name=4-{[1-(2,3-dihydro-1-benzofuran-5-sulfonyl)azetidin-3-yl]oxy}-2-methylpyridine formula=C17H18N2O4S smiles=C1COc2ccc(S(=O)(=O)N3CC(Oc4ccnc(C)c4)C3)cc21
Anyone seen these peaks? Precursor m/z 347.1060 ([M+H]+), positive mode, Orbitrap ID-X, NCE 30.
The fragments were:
135.0440 5 | 147.0552 5 (C8H7N2O+) | 174.0914 3
183.0111 100 (C8H7O3S+) | 238.0535 23 (C11H12NO3S+) | 292.0644 6
347.1061 4 (C17H19N2O4S+)
